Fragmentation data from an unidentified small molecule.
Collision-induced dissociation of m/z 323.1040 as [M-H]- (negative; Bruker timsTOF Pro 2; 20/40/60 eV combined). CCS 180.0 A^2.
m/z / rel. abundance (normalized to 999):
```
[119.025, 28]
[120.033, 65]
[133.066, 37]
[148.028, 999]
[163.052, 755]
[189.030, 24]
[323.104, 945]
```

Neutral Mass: 324.1110
Formula: C18H16N2O4
Rdbe: 12
Groups: amide; benzene ring
Smiles: Cn1c(=O)oc2cc(NC(=O)C3OCCc4ccccc43)ccc21
